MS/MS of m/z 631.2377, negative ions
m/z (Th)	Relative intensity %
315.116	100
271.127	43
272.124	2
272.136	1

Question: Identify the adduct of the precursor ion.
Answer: [2M-H]-
Question: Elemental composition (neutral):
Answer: C17H17FN2O3
Question: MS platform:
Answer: Bruker timsTOF Pro 2
Question: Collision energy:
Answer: 40 eV
Question: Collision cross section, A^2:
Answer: 239.4
